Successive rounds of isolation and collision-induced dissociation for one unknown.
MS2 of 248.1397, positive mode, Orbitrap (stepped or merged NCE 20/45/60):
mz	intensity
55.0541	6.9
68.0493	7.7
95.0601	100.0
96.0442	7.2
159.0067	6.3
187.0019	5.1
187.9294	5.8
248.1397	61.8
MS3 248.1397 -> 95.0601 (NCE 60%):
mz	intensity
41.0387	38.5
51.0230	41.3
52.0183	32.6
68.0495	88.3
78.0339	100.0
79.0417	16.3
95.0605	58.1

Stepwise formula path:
C13H18N3O2+ -(C8H11NO2)-> C5H7N2+
{"adduct": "[M+H-H2O]+", "formula": "C13H19N3O3", "class": "Organoheterocyclic compounds > Pyridines and derivatives", "smiles": "O=C(CCCCCCC(=O)Nc1cccnc1)NO", "name": "pyroxamide"}
